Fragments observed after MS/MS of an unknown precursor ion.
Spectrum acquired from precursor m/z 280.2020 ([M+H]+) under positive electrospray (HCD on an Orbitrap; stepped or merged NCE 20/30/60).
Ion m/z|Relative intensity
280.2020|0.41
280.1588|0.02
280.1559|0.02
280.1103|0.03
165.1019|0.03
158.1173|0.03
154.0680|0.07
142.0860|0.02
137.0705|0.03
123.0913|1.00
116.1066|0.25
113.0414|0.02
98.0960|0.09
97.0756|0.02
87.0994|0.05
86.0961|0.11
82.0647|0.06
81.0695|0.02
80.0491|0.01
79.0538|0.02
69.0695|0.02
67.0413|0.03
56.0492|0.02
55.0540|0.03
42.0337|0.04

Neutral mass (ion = [M+H]+): 280.2020 - 1.0073 = 279.1947 Da.
Candidates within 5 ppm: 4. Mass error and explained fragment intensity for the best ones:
C15H25N3O2 +0.2 ppm, 93%
C8H25N9S -2.3 ppm, 24%
C10H26ClN7 +3.2 ppm, 19%
C12H26FN3O3 -3.9 ppm, 30%
Formula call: C15H25N3O2 | +0.2 ppm | RDBE 5
Taking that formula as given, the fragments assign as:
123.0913 C7H11N2+, loss of C8H15NO2
116.1066 C6H14NO+, loss of C9H12N2O
98.0960 C6H12N+, loss of C9H14N2O2
86.0961 C5H12N+, loss of C10H14N2O2
82.0647 C5H8N+, loss of C10H18N2O2
The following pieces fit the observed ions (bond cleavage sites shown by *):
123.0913 *C(C)c1c(C)n[nH]c1C
116.1066 *N1CC(O)C(CC)C1
98.0960 *C1CN(*)CC1CC
Pretty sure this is 3-(3,5-dimethyl-1H-pyrazol-4-yl)-1-(3-ethyl-4-hydroxypyrrolidin-1-yl)butan-1-one, C15H25N3O2, SMILES CCC1CN(C(=O)CC(C)c2c(C)n[nH]c2C)CC1O.
